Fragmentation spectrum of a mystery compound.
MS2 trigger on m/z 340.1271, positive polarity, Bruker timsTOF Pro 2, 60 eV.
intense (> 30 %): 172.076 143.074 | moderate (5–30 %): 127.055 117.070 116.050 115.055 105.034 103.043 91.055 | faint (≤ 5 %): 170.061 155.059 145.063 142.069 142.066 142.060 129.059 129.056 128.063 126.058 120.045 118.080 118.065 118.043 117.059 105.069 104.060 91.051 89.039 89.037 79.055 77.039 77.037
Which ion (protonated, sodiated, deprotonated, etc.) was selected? [M+Na]+. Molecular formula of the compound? C16H19N3O4. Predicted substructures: ester, amide, aniline nitrogen, urea, benzene ring. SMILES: C(=O)(OCC(=O)NC(=O)NCC)c1ccc(N2CC=CC2)cc1.
